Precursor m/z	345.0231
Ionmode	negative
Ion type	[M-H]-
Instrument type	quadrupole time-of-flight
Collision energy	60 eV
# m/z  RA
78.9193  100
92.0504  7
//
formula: C16H15BrN2O2
groups: carboxylic acid, tertiary amine, benzene ring, pyridine, aryl bromide
name: 2-[(5-bromo-1,2,3,4-tetrahydroisoquinolin-2-yl)methyl]pyridine-3-carboxylic acid
smiles: O=C(O)c1cccnc1CN1CCc2c(Br)cccc2C1
